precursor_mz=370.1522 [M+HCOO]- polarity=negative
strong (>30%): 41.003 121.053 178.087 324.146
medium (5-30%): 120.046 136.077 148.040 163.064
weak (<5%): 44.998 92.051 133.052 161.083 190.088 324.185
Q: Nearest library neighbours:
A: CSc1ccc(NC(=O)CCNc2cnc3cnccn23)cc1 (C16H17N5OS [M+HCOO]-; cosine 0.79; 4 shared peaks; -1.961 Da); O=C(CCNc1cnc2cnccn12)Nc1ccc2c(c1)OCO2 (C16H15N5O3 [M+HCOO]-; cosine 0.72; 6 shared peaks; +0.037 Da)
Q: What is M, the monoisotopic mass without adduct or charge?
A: 325.1539
Q: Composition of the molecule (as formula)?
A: C17H19N5O2
Q: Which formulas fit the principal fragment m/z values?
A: 324.146 C17H18N5O2-; 178.087 C10H12NO2-; 163.064 C9H9NO2-; 148.040 C8H6NO2-; 136.077 C8H10NO-; 121.053 C7H7NO-; 120.046 C7H6NO-; 41.003 C2HO-
Q: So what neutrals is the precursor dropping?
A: CH2O2 (formic acid from the adduct) to 324.146
Q: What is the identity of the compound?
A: 3-({IMIDAZO[1,2-A]PYRAZIN-3-YL}AMINO)-N-(4-METHOXY-2-METHYLPHENYL)PROPANAMIDE
Q: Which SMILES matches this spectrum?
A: n1cc(NCCC(=O)Nc2ccc(OC)cc2C)n2ccncc12
Q: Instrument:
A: Orbitrap ID-X, MSn scans merged into one pseudo-MS2
Q: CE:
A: NCE 15/20/40/60 merged
